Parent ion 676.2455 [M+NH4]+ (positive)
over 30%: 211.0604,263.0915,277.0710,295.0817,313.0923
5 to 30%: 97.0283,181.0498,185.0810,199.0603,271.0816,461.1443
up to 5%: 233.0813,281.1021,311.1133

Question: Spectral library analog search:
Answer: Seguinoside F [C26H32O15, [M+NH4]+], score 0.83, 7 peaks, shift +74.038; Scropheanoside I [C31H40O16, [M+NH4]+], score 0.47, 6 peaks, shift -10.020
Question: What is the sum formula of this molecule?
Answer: C29H38O17
Question: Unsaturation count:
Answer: 11
Question: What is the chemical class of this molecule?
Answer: Hydrolyzable tannins
Question: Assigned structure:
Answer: COc1cc(C(=O)OCC2(O)COC(OCC3OC(Oc4c(OC)cc(CO)cc4OC)C(O)C(O)C3O)C2O)cc(OC)c1O
Question: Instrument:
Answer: Orbitrap ID-X
Question: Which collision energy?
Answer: NCE 15%
